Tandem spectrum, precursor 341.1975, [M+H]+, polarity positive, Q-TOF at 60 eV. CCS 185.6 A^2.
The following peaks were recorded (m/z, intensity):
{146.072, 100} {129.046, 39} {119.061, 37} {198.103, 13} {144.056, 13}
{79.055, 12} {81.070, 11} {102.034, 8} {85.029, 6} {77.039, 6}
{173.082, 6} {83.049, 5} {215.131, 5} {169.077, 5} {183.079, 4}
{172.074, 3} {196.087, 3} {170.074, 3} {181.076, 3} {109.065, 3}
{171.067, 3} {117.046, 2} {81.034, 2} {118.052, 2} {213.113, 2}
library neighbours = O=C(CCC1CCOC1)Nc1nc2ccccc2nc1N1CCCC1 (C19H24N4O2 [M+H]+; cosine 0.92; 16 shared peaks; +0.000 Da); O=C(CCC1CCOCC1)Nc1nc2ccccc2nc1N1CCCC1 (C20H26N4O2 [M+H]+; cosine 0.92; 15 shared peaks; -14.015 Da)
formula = C19H24N4O2
rdbe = 10
groups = amide; benzene ring; pyrrolidine
smiles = c1cccc2nc(N3CCCC3)c(NC(=O)CC3CCCOC3)nc12
